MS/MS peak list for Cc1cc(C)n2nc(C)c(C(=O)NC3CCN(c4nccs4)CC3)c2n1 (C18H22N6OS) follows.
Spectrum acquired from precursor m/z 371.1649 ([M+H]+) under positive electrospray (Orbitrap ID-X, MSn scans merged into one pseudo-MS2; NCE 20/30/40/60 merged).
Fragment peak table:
(42.034,94) C2H4N+,
(66.034,102) C4H4N+,
(67.029,195),
(125.071,176) C6H9N2O+,
(133.076,336),
(160.087,164) C9H10N3+,
(188.082,1000) C10H10N3O+,
(206.092,855)
